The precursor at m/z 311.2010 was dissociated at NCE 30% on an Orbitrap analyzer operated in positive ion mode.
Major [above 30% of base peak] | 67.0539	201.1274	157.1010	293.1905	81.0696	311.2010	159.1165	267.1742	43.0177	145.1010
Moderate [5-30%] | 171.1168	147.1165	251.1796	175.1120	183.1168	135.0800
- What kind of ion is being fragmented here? [M+H-2H2O]+
- Formulas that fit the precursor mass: C21H30O4 (+1.3 ppm), C12H24F2N10 (-1.4 ppm), C22H26N4 (-2.6 ppm), C15H31N4O3P (+4.3 ppm); 12 CHNOPSFCl formulas within 5 ppm
- Give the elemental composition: C21H30O4
- What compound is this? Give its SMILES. CC(=O)C1=CCC2C3CC=C4CC(O)CC(O)C4(C)C3C(O)CC12C
